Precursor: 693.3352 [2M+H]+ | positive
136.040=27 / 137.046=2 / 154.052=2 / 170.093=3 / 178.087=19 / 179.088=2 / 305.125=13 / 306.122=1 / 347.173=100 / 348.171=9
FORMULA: C17H22N4O4
FRAGMENTS: 305.125 C14H17N4O4+; 178.087 C10H12NO2+; 136.040 C7H6NO2+
NAME: 7-(6-methyl-2-propoxypyridine-3-carbonyl)-1,3,7-triazaspiro[4.5]decane-2,4-dione
SMILES: CCCOc1nc(C)ccc1C(=O)N1CCCC2(C1)NC(=O)NC2=O
INSTRUMENT: Bruker timsTOF Pro 2
COLLISION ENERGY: 20/40/60 eV combined
CCS: 251.4
